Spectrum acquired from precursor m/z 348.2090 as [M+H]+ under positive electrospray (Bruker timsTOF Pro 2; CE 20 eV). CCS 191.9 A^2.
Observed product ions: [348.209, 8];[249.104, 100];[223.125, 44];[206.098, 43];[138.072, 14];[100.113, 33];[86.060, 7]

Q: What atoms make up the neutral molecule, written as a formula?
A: C19H26FN3O2
Q: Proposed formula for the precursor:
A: C19H27FN3O2+
Q: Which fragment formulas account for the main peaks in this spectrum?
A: 249.104 C13H14FN2O2+, 223.125 C12H16FN2O+, 206.098 C12H13FNO+, 138.072 C8H9FN+, 100.113 C6H14N+, 86.060 C4H8NO+
Q: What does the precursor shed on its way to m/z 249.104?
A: C6H13N
Q: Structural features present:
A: amide; urea; benzene ring; aryl fluoride
Q: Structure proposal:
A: O=C(NCCCC(=O)N1CCc2cc(F)ccc21)NC1CCCCC1
